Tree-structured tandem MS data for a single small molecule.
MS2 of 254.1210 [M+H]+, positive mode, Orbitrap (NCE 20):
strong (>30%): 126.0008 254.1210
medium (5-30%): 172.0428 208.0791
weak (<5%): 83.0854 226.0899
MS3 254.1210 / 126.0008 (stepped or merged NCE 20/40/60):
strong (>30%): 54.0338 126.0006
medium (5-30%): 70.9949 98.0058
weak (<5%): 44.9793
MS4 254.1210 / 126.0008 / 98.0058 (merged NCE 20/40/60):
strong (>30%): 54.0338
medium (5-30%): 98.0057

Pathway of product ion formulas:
C13H20NO2S+, minus C8H16O gives C5H4NOS+, minus CO gives C4H4NS+
Formula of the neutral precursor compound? C13H19NO2S. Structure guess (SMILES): s1cc(C2CCCCC2)c(C(=O)OCC)c1N.
